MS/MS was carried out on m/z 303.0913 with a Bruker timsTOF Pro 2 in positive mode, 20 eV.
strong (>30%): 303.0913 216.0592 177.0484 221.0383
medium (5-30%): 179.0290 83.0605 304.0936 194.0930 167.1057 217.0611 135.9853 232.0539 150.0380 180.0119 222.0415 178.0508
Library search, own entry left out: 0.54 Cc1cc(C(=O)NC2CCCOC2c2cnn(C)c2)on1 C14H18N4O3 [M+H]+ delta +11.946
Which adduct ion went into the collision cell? [M+H]+
Write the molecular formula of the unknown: C14H14N4O2S
Any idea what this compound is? 2-[2-(1-methyl-1H-pyrazol-4-yl)morpholine-4-carbonyl]thiophene-3-carbonitrile
Structure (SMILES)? Cn1cc(C2CN(C(=O)c3sccc3C#N)CCO2)cn1
